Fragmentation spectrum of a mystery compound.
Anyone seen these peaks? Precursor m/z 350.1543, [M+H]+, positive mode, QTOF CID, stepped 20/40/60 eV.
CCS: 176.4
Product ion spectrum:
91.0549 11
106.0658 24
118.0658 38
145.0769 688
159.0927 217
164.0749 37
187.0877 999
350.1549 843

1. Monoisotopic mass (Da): 349.1460
2. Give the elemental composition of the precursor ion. C17H24N3O3S+
3. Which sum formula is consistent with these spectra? C17H23N3O3S
4. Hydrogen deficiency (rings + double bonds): 8
5. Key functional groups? amide; benzene ring; imidazole
6. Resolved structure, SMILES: Cc1cccc2[nH]c(CCC(=O)N(CCS(C)(=O)=O)C3CC3)nc12
